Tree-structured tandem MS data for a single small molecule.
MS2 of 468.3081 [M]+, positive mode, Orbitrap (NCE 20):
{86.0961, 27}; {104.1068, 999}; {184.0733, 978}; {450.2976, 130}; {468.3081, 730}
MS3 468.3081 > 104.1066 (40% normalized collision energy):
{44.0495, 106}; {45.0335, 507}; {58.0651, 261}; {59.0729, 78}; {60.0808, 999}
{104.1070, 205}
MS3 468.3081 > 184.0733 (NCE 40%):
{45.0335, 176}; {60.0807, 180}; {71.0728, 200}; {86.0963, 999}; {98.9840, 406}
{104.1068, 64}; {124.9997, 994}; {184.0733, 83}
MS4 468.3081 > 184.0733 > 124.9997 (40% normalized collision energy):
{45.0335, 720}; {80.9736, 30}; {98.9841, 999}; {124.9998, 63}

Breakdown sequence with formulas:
C22H47NO7P+ -(C17H33O6P)-> C5H14NO+
C22H47NO7P+ -(C17H32O3)-> C5H15NO4P+ -(C3H9N)-> C2H6O4P+
Q: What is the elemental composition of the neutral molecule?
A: C22H47NO7P+
Q: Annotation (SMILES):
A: CCCCCCCCCCCCCC(=O)OCC(O)COP(=O)(O)OCC[N+](C)(C)C
Q: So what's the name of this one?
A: 1-Myristoyl-sn-glycero-3-phosphocholine
